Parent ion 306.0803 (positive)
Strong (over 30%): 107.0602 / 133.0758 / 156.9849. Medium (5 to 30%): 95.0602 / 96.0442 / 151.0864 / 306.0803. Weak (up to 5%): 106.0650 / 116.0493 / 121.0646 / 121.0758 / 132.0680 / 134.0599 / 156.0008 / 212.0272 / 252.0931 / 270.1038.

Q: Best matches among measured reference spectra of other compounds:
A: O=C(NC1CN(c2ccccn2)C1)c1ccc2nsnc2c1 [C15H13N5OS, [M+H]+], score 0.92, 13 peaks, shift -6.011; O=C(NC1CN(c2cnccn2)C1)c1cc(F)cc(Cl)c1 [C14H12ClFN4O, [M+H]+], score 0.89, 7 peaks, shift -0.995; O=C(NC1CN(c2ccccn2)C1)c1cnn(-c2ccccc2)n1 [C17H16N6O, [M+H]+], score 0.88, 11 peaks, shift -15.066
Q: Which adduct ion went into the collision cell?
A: [M+H]+
Q: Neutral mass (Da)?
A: 305.0731
Q: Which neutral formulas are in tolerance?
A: C15H13ClFN3O (-0.3 ppm), C9H21Cl2N3O2S (-0.4 ppm), C7H17ClFN5O3S (+1.8 ppm), C9H14F3NO7 (+2.6 ppm), C13H17F2NOS2 (+3.5 ppm); 23 CHNOPSFCl formulas within 5 ppm
Q: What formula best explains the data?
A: C15H13ClFN3O
Q: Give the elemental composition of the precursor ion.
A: C15H14ClFN3O+
Q: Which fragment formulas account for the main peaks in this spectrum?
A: 156.9849 C7H3ClFO+, 156.0008 C7H4ClFN+, 133.0758 C8H9N2+, 107.0602 C6H7N2+, 95.0602 C5H7N2+
Q: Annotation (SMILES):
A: c1ccc(N2CC(NC(=O)c3ccc(F)cc3Cl)C2)nc1
Q: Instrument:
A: Orbitrap ID-X
Q: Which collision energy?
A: NCE 45
